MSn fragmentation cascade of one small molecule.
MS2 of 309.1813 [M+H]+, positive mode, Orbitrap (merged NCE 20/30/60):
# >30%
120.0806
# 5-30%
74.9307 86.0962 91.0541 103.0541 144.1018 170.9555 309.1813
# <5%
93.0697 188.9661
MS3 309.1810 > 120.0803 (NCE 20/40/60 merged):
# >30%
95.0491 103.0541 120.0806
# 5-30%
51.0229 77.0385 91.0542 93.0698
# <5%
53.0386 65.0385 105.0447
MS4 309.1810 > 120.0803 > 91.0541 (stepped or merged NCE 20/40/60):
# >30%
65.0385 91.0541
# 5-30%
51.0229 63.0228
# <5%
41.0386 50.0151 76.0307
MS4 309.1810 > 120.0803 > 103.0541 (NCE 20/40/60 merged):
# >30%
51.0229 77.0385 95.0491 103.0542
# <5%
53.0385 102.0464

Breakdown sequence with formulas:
C16H25N2O4+ -(C8H15NO4)-> C8H10N+ -(CH3N)-> C7H7+
C16H25N2O4+ -(C8H15NO4)-> C8H10N+ -(H3N)-> C8H7+
FORMULA: C16H24N2O4
CLASS: Peptidomimetics / Hybrid peptides
SMILES: CC(C)CC(NC(=O)C(O)C(N)Cc1ccccc1)C(=O)O
NAME: Bestatin
